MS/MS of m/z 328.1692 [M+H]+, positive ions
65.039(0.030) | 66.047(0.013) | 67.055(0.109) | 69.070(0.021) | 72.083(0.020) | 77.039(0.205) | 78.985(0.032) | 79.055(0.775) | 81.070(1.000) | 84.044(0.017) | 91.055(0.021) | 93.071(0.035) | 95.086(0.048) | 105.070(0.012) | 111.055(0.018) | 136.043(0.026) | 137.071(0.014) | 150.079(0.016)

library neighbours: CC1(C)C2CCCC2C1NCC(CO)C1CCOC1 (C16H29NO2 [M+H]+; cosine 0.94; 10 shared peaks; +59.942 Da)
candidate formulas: C15H25N3O3S (+0.8 ppm), C15H28ClF2NS (+6.2 ppm), C12H29N3O3S2 (-9.5 ppm); 34 CHNOPSFCl formulas within 10 ppm
formula: C15H25N3O3S
smiles: CC(C)(NS(C)(=O)=O)c1noc(C(C2CCC2)C2CCC2)n1
name: N-{2-[5-(dicyclobutylmethyl)-1,2,4-oxadiazol-3-yl]propan-2-yl}methanesulfonamide
instrument: Bruker timsTOF Pro 2
collision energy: 60 eV
ccs: 174.4
